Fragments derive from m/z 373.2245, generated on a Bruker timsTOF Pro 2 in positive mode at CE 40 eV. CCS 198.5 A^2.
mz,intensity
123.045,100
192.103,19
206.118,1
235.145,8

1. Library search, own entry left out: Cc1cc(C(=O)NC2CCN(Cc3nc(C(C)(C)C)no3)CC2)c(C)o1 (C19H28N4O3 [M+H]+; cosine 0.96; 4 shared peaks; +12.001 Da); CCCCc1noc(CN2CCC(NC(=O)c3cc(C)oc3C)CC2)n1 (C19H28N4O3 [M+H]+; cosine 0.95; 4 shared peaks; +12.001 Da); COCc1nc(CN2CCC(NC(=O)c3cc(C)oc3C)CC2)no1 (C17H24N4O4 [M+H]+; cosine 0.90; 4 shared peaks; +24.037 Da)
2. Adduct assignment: [M+H]+
3. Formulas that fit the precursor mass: C14H34Cl2N6O (+0.3 ppm), C20H28N4O3 (+2.9 ppm), C18H30F2N4S (+3.5 ppm), C10H26F2N10O3 (+4.0 ppm); 48 CHNOPSFCl formulas within 10 ppm
4. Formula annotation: C20H28N4O3
5. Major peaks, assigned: 235.145 C13H19N2O2+; 192.103 C11H14NO2+; 123.045 C7H7O2+
6. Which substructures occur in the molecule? amide; tertiary amine; piperidine; furan
7. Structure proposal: Cc1cc(C(=O)NC2CCN(Cc3nc(C4CCCC4)no3)CC2)c(C)o1
